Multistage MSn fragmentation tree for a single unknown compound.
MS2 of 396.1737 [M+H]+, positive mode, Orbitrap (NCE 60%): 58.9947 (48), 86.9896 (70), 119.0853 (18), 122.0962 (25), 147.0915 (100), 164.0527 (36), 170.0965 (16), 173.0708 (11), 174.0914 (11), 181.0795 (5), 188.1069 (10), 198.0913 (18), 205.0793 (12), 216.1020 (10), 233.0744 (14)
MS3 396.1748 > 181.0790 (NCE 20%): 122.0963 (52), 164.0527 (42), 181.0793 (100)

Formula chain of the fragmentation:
C22H26N3O2S+ -(C13H13NO2)-> C9H13N2S+
What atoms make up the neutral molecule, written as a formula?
C22H25N3O2S
2D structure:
Cc1cc(C)c(NC(=O)CC2SC(Nc3ccc(C)c(C)c3)=NC2=O)c(C)c1
